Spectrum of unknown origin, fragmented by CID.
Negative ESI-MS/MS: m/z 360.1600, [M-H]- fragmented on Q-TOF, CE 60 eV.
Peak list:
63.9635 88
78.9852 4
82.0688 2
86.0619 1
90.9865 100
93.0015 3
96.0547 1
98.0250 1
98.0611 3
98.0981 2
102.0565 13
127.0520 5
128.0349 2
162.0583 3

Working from [M-H]-: M = 360.1600 + 1.0073 = 361.1673 Da.
Got 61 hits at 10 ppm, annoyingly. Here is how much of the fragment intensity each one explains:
C15H27N3O5S +0.4 ppm, 99%
C13H29F2N3O2S2 +1.0 ppm, 96%
C12H28FN3O6S -2.8 ppm, 97%
C14H30F2NO3PS +5.7 ppm, 99%
C13H24FN7O2S -6.5 ppm, 99%
Tied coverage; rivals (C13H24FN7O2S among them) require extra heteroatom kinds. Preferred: C15H27N3O5S, +0.4 ppm, RDBE 4.
My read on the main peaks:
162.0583 C6H12NO2S-, loss of C9H14N2O3
127.0520 C5H7N2O2-, loss of C10H19NO3S
102.0565 C4H8NO2-, loss of C11H18N2O3S
90.9865 C2H3O2S-, loss of C13H23N3O3
78.9852 CH3O2S-, loss of C14H23N3O3
63.9635 O2S-, loss of C15H26N3O3
Fragment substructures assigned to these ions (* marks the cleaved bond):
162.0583 *N1CCS(=O)(=O)CCC1C
Compound: CCC(NC(=O)N1CCS(=O)(=O)CCC1C)C(=O)N1CCOCC1; Formula: C15H27N3O5S
